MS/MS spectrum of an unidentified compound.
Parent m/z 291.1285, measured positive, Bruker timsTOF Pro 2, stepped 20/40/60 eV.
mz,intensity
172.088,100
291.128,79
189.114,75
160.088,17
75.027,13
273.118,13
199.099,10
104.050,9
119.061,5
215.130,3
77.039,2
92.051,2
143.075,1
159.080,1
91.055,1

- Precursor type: [M+H]+
- Which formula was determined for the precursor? C14H19N4OS+
- Fragment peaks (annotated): 273.118 C14H17N4S+, 215.130 C12H15N4+, 199.099 C11H11N4+, 189.114 C10H13N4+, 172.088 C10H10N3+, 160.088 C9H10N3+, 75.027 C3H7S+
- Is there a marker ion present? 77.039 = phenyl
- Which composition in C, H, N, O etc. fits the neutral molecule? C14H18N4OS
- Can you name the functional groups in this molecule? amide, thioether, benzene ring
- Predicted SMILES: CSC(C)C(=O)NCCc1nc(-c2ccccc2)n[nH]1
- Identify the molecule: 2-(methylsulfanyl)-N-[2-(3-phenyl-1H-1,2,4-triazol-5-yl)ethyl]propanamide
